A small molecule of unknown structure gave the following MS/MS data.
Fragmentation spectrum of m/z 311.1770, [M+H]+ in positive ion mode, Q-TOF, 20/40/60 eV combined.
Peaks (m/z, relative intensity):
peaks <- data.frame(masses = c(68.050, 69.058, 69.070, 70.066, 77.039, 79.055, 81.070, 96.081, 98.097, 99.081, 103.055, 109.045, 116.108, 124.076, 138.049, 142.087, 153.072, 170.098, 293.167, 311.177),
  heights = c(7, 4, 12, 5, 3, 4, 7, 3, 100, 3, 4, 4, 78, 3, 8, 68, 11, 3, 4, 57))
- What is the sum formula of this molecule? C16H23FN2O3
- Proposed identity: N-[2-(4-fluoro-3-methoxyphenyl)ethyl]-3-(1-hydroxyethyl)pyrrolidine-1-carboxamide
- Any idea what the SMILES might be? COc1cc(CCNC(=O)N2CCC(C(C)O)C2)ccc1F
